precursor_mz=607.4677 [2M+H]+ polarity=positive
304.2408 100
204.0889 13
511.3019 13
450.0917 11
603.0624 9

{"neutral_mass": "303.2311", "formula": "C18H29N3O", "instrument": "Bruker timsTOF Pro 2", "collision_energy": "20 eV", "ccs": "288.5"}
